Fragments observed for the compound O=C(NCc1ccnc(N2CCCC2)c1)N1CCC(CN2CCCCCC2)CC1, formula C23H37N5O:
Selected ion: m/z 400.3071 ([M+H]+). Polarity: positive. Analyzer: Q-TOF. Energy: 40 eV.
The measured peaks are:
204.114	100 <C11H14N3O+>
98.097	19 <C6H12N+>
223.182	9 <C13H23N2O+>
400.308	5 <C23H38N5O+>
112.113	5 <C7H14N+>
CCS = 206.7
